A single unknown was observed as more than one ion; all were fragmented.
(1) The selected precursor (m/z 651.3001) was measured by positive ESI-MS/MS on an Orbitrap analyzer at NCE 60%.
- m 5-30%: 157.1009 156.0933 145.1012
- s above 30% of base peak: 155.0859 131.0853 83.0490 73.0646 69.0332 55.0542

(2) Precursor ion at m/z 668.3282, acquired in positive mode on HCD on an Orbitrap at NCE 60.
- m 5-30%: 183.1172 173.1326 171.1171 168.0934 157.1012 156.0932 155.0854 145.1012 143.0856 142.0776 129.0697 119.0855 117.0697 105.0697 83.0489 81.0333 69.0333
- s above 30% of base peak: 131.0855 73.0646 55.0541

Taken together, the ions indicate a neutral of 650.2928 from 651.3001 as [M+H]+; 650.2944 from 668.3282 as [M+NH4]+.
Formula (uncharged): C33H46O13
Which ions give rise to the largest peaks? from the [M+H]+ precursor, 131.0853 C10H11+; 83.0490 C5H7O+; 73.0646 C4H9O+; 69.0332 C4H5O+; 55.0542 C4H7+
Compound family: Pentacarboxylic acids and derivatives
Predicted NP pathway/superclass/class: Terpenoids > Diterpenoids
What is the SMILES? CCC(C)(OC(C)=O)C(=O)OC1C(OC(C)=O)CC2C(C)(C3CC4C=COC4O3)C(C)CC(OC(C)=O)C2(COC(C)=O)C12CO2
What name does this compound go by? Clerodendrin b acetate
